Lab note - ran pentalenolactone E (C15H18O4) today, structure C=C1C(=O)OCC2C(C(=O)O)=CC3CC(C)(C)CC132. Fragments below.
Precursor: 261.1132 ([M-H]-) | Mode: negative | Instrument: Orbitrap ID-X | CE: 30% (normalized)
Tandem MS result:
147.1175	5
157.1015	6
165.0917	13
173.1330	100
189.1281	14
215.1070	4
217.1225	79
261.1120	27
